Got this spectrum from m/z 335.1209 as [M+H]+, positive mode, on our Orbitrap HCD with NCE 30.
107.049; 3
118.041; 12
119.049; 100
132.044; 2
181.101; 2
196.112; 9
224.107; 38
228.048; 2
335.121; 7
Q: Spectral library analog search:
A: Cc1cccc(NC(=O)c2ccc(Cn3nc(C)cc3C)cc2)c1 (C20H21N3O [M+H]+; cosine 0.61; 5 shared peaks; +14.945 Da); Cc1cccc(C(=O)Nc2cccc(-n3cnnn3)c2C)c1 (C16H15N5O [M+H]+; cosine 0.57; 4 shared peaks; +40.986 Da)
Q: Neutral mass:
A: 334.1140
Q: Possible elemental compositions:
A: C20H18N2OS (-1.1 ppm), C8H18F3N6O3P (+1.8 ppm), C15H18F4N2S (+2.8 ppm); 35 CHNOPSFCl formulas within 5 ppm
Q: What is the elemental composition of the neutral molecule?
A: C20H18N2OS
Q: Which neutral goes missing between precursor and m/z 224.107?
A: C5H5NS
Q: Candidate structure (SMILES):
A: Cc1ccc(NC(=O)c2ccc(CSc3ccccn3)cc2)cc1
